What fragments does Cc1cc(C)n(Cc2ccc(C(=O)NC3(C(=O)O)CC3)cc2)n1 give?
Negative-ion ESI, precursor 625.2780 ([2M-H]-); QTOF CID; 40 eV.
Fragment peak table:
pk 95.0623 22, pk 172.0785 33, pk 185.1082 116, pk 268.1460 207, pk 312.1356 999
CCS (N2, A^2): 257.5
